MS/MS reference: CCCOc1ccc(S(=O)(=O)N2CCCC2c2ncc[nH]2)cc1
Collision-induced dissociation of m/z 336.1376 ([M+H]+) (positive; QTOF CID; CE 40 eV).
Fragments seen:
Product m/z	rel. int.	ion
199.0428	100	C9H11O3S+
156.9959	58	C6H5O3S+
109.0293	43
121.0766	38	C7H9N2+
135.0813	37	C9H11O+
163.0874	25
93.0341	23	C6H5O+
108.0687	13	C6H8N2+
107.0610	12	C6H7N2+
119.0611	9	C7H7N2+
336.1390	9	C16H22N3O3S+
109.0764	7	C6H9N2+
141.0010	6	C6H5O2S+
106.0533	6	C6H6N2+
151.0761	5
91.0548	5	C7H7+
CCS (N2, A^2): 182.7
